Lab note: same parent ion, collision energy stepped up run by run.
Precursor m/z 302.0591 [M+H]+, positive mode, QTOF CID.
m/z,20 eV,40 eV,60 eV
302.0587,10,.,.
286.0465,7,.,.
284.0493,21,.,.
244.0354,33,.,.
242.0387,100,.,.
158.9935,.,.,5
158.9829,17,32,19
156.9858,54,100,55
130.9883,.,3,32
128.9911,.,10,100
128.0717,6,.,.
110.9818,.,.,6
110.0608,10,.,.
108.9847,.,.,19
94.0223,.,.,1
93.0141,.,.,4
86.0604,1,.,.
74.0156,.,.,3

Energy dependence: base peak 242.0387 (C11H10ClFNO2+) at low CE -> 128.9911 (C6H3ClF+) at high CE.
{"fragments": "284.0493 C13H12ClFNO3+, 242.0387 C11H10ClFNO2+, 156.9858 C7H3ClFO+, 128.9911 C6H3ClF+", "formula": "C13H13ClFNO4", "smiles": "O=C(O)CC1CN(C(=O)c2cc(Cl)ccc2F)CCO1"}
